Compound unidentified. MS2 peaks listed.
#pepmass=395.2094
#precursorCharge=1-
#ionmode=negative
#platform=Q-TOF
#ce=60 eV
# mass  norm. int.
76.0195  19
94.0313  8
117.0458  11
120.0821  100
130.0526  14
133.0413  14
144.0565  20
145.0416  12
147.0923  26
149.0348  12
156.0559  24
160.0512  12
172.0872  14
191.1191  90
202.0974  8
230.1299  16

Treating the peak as [M-H]- leaves a neutral of 395.2094 + 1.0073 = 396.2167 Da.
Mass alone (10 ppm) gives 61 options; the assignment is C22H28N4O3, error +1.4 ppm, RDBE 11.
Product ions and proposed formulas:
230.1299 C13H16N3O-, loss of C9H11NO2
191.1191 C11H15N2O-, loss of C11H12N2O2
156.0559 C9H6N3-, loss of C13H21NO3
147.0923 C9H11N2-, loss of C13H16N2O3
144.0565 C8H6N3-, loss of C14H21NO3
120.0821 C8H10N-, loss of C14H17N3O3
76.0195 C5H2N-, loss of C17H25N3O3
What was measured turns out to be CCc1ccccc1NC(=O)CNC(=O)c1ccc(N2CC(C)OC(C)C2)nc1, i.e. C22H28N4O3.
